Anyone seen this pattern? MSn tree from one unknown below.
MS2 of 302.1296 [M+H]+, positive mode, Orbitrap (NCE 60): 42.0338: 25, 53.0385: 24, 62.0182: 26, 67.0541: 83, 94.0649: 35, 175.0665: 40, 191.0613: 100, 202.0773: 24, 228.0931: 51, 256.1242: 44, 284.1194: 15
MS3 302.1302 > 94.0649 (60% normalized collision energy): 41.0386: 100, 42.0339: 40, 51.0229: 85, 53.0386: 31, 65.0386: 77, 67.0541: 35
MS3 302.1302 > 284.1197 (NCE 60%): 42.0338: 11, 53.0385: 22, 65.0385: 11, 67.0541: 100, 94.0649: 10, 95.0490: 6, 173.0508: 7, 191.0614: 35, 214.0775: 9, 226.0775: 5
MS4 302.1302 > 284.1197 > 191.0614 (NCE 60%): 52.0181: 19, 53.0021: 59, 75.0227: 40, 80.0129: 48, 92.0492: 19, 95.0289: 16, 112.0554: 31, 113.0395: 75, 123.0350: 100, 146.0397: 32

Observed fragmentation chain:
C16H17FN3O2+ -(C10H9FN2O2)-> C6H8N+
C16H17FN3O2+ -(H2O)-> C16H15FN3O+
Predicted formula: C16H16FN3O2
Structural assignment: n1nc(N2CCCC(C(=O)O)C2)ccc1-c1ccc(F)cc1
